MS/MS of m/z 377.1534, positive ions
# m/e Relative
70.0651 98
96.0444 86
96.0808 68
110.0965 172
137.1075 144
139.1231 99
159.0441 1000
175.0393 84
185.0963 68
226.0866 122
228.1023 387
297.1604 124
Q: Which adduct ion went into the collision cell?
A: [M+H]+
Q: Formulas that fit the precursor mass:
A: C15H27ClF2O6 (-0.8 ppm), C19H24N2O4S (+1.2 ppm), C12H18F6N6O (+4.0 ppm); 55 CHNOPSFCl formulas within 5 ppm
Q: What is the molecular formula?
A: C19H24N2O4S
Q: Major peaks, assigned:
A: 297.1604 C18H21N2O2+; 228.1023 C14H14NO2+; 159.0441 C10H7O2+; 137.1075 C8H13N2+; 110.0965 C7H12N+
Q: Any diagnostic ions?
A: 70.0651 = pyrrolinium (proline/pyrrolidine immonium)
Q: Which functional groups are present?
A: amide; sulfone; tertiary amine; benzene ring; pyrrolidine; furan
Q: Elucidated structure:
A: CS(=O)(=O)Cc1c(C(=O)N2CCC(N3CCCC3)C2)oc2ccccc12
Q: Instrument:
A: Orbitrap ID-X
Q: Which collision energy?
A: NCE 45%
